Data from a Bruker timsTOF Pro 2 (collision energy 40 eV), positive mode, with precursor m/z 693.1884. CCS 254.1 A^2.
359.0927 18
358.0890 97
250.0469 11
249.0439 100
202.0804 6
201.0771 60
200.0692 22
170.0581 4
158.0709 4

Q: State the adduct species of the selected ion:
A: [2M+Na]+
Q: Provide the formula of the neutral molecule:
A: C17H18FNO3S
Q: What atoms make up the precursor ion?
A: C34H36F2N2NaO6S2+
Q: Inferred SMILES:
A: O=S(Cc1ccccc1F)C(C)C(=O)Nc1ccccc1OC
Q: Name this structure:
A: 2-[(2-fluorophenyl)methanesulfinyl]-N-(2-methoxyphenyl)propanamide
